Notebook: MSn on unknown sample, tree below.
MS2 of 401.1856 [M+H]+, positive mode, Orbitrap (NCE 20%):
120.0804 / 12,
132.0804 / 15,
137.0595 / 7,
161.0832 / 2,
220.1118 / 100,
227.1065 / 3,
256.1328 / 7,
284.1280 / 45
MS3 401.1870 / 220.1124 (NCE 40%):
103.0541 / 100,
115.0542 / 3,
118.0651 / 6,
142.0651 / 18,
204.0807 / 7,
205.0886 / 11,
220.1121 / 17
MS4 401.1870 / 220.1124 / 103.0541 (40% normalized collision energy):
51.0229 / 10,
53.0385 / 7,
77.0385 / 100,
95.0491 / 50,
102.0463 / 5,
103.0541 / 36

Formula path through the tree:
C25H25N2O3+, minus C9H11NO3 gives C16H14N+, minus C8H7N gives C8H7+
What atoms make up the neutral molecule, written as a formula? C25H24N2O3
Assigned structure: COc1ccc(OCC(=O)NCC(c2ccccc2)c2c[nH]c3ccccc23)cc1
